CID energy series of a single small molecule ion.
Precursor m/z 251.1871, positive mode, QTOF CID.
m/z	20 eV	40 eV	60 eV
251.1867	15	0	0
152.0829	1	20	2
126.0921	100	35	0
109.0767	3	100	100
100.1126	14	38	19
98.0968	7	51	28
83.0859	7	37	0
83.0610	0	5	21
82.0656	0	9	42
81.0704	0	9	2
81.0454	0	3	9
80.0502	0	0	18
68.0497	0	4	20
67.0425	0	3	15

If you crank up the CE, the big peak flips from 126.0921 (C7H12NO+) to 109.0767 (C6H9N2+).
1. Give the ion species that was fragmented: [M+H]+
2. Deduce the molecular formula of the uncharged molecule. C13H22N4O
3. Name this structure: N-[2-(1-methyl-1H-pyrazol-4-yl)ethyl]azepane-1-carboxamide
4. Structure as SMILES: Cn1cc(CCNC(=O)N2CCCCCC2)cn1
